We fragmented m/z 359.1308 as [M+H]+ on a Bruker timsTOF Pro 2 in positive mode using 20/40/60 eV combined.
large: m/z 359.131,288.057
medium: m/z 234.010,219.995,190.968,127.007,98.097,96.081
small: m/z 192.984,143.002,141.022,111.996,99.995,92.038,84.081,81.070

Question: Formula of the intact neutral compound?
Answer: C15H23ClN4O2S
Question: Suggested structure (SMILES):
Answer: Nc1ncc(Cl)cc1S(=O)(=O)N1CCCCC(N2CCCC2)C1
